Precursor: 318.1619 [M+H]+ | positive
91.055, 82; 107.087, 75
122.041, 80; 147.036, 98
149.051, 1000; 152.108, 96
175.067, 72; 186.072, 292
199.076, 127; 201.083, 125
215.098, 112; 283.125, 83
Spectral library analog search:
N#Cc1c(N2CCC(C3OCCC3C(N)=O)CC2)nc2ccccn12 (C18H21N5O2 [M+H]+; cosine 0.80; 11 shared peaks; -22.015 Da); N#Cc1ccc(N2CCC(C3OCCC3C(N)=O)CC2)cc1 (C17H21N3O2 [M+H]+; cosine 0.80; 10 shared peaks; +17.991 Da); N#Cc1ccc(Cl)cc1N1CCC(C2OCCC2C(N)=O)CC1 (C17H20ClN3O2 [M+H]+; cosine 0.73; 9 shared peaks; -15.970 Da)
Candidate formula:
C17H20FN3O2
Parent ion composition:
C17H21FN3O2+
RDBE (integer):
9
Any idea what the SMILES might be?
N#Cc1cc(F)ccc1N1CCC(C2OCCC2C(N)=O)CC1
Library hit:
(2R,3S)-2-[1-(2-cyano-4-fluorophenyl)piperidin-4-yl]oxolane-3-carboxamide
Which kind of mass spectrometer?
Bruker timsTOF Pro 2
Energy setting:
40 eV
CCS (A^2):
169.2
